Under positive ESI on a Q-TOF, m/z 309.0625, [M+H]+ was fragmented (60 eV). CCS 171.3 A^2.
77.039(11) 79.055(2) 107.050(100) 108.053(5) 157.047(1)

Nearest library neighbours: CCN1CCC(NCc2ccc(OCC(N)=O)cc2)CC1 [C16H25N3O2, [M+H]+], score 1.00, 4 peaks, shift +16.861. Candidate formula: C13H10F2N4OS. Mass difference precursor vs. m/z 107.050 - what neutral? C6H4F2N4S. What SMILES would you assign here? FC(F)Oc1ccc(CSc2ncnc3[nH]cnc23)cc1. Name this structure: 6-({[4-(difluoromethoxy)phenyl]methyl}sulfanyl)-9H-purine.
